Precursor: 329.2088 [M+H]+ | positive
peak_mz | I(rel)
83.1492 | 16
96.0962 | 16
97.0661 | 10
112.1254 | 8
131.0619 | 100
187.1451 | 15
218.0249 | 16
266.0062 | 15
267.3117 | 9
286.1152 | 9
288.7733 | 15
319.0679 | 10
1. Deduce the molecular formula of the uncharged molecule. C17H24N6O
2. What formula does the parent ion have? C17H25N6O+
3. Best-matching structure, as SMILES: CC(C)CN1CCN(C(=O)Cc2ccc(-n3cnnn3)cc2)CC1
4. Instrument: Bruker timsTOF Pro 2
5. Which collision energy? 40 eV
6. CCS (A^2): 198.6
